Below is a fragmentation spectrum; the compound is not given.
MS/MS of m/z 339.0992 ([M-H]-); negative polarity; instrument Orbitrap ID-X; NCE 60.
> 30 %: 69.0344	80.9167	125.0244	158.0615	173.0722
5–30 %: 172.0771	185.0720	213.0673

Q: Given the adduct [M-H]-, what is the neutral mass? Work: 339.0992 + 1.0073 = 340.1065 Da.
Exam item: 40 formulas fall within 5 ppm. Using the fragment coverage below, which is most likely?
C11H16N8O3S -0.4 ppm, 90%
C18H16N2O5 +1.6 ppm, 90%
C15H17FN2O6 -1.7 ppm, 90%
Tied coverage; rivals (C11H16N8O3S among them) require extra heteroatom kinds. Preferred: C18H16N2O5, +1.6 ppm, RDBE 12.
How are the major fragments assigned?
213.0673 C12H9N2O2-, loss of C6H6O3
173.0722 C10H9N2O-, loss of C8H6O4
158.0615 C10H8NO-, loss of C8H7NO4
125.0244 C6H5O3-, loss of C12H10N2O2
69.0344 C4H5O-, loss of C14H10N2O4
Substructure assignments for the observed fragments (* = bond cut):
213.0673 *CC(=O)Nc1ccc2c(C)cc(=O)[nH]c2c1
173.0722 *Nc1ccc2c(C)cc(=O)[nH]c2c1
158.0615 *c1ccc2c(C)cc(=O)[nH]c2c1
125.0244 *Oc1coc(C)cc1=O
The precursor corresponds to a C18H16N2O5 species with structure c1c(NC(=O)COc2coc(C)cc2=O)ccc2c(C)cc(=O)[nH]c12.
